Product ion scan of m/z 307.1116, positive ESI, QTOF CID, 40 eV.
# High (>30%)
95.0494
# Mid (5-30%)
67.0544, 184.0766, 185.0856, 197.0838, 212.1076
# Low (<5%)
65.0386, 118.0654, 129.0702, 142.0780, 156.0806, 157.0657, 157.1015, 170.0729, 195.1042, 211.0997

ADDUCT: [M+H]+
NEUTRAL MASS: 306.1038
PRECURSOR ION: C15H19N2O3S+
FRAGMENTS: 197.0838 C13H11NO+, 184.0766 C12H10NO+, 95.0494 C6H7O+
FORMULA: C15H18N2O3S
RDBE: 8
GROUPS: amide, sulfonamide, benzene ring
NAME: 1-(cyclopent-1-ene-1-carbonyl)-N-methyl-2,3-dihydro-1H-indole-6-sulfonamide
SMILES: CNS(=O)(=O)c1ccc2c(c1)N(C(=O)C1=CCCC1)CC2
